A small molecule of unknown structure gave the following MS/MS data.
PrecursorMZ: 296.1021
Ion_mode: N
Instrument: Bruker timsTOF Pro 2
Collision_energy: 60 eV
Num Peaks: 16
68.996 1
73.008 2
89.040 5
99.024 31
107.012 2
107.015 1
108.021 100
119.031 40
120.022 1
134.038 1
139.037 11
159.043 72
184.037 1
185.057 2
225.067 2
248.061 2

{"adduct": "[M-H]-", "formula": "C14H14F3N3O", "smiles": "CCn1nccc1NC(=O)c1ccc(C)c(C(F)(F)F)c1"}
